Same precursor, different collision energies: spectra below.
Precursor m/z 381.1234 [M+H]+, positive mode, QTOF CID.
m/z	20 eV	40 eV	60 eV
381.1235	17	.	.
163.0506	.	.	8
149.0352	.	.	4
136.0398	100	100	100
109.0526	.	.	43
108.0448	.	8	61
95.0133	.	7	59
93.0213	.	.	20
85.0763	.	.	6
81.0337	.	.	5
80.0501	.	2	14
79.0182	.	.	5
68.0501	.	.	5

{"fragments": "136.0398 C7H6NO2+; 108.0448 C6H6NO+; 80.0501 C5H6N+", "formula": "C16H20N4O5S", "smiles": "COc1ccc(C(=O)N2CCN(S(=O)(=O)c3c(C)noc3C)CC2)cn1"}
